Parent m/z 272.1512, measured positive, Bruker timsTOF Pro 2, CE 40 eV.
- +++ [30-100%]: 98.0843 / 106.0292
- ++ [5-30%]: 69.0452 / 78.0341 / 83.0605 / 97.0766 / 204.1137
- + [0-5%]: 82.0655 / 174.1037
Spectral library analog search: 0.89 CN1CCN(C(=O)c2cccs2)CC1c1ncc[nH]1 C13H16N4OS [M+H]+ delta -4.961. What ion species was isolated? [M+H]+. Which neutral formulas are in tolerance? C14H17N5O (+2.3 ppm), C12H22N3O2P (-3.8 ppm), C14H25NS2 (+4.0 ppm), C9H23FN3O3P (-8.1 ppm), C10H23ClFN3O2 (-8.7 ppm); 13 CHNOPSFCl formulas within 10 ppm. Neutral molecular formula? C14H17N5O. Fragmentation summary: 204.1137 C11H14N3O+; 174.1037 C10H12N3+; 106.0292 C6H4NO+; 98.0843 C5H10N2+; 97.0766 C5H9N2+; 83.0605 C4H7N2+; 78.0341 C5H4N+; 69.0452 C3H5N2+. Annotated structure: CN1CCN(C(=O)c2ccncc2)CC1c1ncc[nH]1.
